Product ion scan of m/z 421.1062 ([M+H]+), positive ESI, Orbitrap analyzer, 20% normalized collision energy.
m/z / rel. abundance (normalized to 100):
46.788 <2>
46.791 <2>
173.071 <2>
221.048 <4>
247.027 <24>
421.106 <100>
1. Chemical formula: C22H17ClN4O3
2. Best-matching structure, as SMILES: Cn1nc(CC(=O)Nc2ccc(Oc3ccncc3)c(Cl)c2)c2ccccc2c1=O
3. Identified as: N-[3-chloro-4-(pyridin-4-yloxy)phenyl]-2-(3-methyl-4-oxo-3,4-dihydrophthalazin-1-yl)acetamide
